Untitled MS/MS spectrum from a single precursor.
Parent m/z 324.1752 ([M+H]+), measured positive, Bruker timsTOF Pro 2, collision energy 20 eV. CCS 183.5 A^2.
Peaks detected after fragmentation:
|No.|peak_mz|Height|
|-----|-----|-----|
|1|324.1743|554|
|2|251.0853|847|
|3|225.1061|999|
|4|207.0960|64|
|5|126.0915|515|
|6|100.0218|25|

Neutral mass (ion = [M+H]+): 324.1752 - 1.0073 = 323.1679 Da.
10 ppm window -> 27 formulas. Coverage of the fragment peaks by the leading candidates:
C16H25N3O2S +3.6 ppm, 100%
C15H27ClFNO3 +4.9 ppm, 99%
C14H27FNO4P +5.4 ppm, 99%
C13H23F2N3O4 +7.0 ppm, 96%
C9H22FN9OS +8.4 ppm, 100%
Fragment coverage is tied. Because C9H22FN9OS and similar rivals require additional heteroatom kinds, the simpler C16H25N3O2S is chosen (+3.6 ppm; RDBE 6).
Product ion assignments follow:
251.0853 C12H15N2O2S+, loss of C4H11N
225.1061 C11H17N2OS+, loss of C5H9NO
207.0960 C11H15N2S+, loss of C5H11NO2
126.0915 C7H12NO+, loss of C9H14N2OS
Which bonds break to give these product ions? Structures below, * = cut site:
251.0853 *C(=O)N1CCCC(CC(=O)Nc2ccsc2)C1
225.1061 *N1CCCC(CC(=O)Nc2ccsc2)C1
Identification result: N-(2-methylpropyl)-3-{[(thiophen-3-yl)carbamoyl]methyl}piperidine-1-carboxamide (C16H25N3O2S) with SMILES CC(C)CNC(=O)N1CCCC(CC(=O)Nc2ccsc2)C1.
Any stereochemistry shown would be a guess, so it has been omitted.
